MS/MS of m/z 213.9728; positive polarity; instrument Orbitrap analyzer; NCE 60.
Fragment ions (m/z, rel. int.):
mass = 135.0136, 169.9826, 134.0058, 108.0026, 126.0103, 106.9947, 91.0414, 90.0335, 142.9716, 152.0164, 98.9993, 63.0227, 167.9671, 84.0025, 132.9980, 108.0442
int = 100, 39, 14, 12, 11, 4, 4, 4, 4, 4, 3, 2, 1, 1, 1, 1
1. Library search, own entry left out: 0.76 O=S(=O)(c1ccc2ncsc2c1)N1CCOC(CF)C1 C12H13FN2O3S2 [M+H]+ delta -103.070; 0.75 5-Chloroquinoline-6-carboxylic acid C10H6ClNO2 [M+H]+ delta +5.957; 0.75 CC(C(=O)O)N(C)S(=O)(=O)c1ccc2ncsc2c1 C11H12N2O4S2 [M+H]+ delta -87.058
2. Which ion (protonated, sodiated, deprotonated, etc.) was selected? [M+H]+
3. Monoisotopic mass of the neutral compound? 212.9651
4. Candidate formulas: C8H4ClNO2S (+1.9 ppm), C7H4NO3PS (+2.7 ppm), C5H5ClFNO3S (-3.5 ppm)
5. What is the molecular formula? C8H4ClNO2S
6. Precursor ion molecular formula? C8H5ClNO2S+
7. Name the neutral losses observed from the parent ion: CO2 (carbon dioxide) to 169.9826
8. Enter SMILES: O=C(O)c1sc2ncccc2c1Cl
